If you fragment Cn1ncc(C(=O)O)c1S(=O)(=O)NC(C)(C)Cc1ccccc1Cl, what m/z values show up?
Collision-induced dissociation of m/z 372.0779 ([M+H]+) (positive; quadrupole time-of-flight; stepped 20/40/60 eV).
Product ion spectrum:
intense (> 30 %): [206.0236]
moderate (5–30 %): [83.0612, 145.0072, 372.0784]
faint (≤ 5 %): [97.0405, 125.0156, 125.0361, 127.0507]
CCS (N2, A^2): 177.1
